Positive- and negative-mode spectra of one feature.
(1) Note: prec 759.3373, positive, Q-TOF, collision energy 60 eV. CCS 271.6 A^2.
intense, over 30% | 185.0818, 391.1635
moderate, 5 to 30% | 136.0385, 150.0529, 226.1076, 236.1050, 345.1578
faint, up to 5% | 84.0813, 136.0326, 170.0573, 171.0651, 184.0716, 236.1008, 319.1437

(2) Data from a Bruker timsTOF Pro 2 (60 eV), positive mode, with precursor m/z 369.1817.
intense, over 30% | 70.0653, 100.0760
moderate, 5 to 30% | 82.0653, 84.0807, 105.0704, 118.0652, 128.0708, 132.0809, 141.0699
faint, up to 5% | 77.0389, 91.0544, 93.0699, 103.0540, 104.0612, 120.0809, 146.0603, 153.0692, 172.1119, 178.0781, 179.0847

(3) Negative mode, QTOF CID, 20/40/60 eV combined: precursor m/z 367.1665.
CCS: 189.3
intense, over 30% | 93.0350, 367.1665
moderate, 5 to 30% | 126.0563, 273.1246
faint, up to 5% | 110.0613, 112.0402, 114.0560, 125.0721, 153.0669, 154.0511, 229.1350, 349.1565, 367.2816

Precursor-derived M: 368.1740 from 759.3373 as [2M+Na]+; 368.1744 from 369.1817 as [M+H]+; 368.1738 from 367.1665 as [M-H]-.
1. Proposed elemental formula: C21H24N2O4
2. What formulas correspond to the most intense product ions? from the [M-H]- precursor, 273.1246 C15H17N2O3-, 154.0511 C7H8NO3-, 126.0563 C6H8NO2-, 112.0402 C5H6NO2-, 93.0350 C6H5O-
3. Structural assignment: O=C(CN1CCCC1C(=O)O)NCc1ccccc1COc1ccccc1
